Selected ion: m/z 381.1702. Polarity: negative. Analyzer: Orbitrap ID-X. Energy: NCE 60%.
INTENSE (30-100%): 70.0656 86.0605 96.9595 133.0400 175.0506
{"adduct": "[M+Cl]-", "formula": "C18H26N4O3", "smiles": "CC(=O)Nc1cccc(NC(=O)N2CCCN(C(=O)C(C)C)CC2)c1"}
